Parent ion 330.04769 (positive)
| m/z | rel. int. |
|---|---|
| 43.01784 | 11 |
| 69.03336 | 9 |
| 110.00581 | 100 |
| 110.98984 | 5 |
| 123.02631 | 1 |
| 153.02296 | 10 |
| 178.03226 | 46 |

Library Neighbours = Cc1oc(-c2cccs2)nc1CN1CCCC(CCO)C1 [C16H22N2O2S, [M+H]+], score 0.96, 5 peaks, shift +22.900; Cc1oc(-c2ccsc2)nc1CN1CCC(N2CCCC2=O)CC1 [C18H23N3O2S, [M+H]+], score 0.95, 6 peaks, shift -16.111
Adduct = [M+H]+
Candidate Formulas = C14H11N5OS2 (-0.3 ppm), C10H16FNO6S2 (+0.3 ppm), C10H11ClF3N3O4 (+4.2 ppm), C18H10ClF2NO (-4.5 ppm), C9H11F3N3O5P (+4.8 ppm); 45 CHNOPSFCl formulas within 5 ppm
Formula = C14H11N5OS2
Smiles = c1(C)oc(-c2cccs2)nc1CSc1ncnc2nc[nH]c12
Instrument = Orbitrap ID-X
Collision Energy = NCE 60%
